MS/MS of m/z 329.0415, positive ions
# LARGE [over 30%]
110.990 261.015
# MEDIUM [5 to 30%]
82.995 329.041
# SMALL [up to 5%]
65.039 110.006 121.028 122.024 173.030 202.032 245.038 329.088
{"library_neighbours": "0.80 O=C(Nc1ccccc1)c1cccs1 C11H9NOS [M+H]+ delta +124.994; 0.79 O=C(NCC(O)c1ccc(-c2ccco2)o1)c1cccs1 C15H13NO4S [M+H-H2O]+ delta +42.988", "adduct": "[M+H]+", "candidate_formulas": "C16H12N2O2S2 (+0.6 ppm), C10H5N10O2P (+2.3 ppm), C13H10F2N2O4S (+3.9 ppm); 57 CHNOPSFCl formulas within 5 ppm", "formula": "C16H12N2O2S2", "fragments": "261.015 C12H9N2OS2+, 110.990 C5H3OS+, 82.995 C4H3S+, 65.039 C5H5+", "smiles": "O=C(c1cccs1)N1N=C(c2cccs2)CC1c1ccco1", "instrument": "Orbitrap ID-X, MSn scans merged into one pseudo-MS2", "collision_energy": "merged NCE 15/20/30/40/60"}
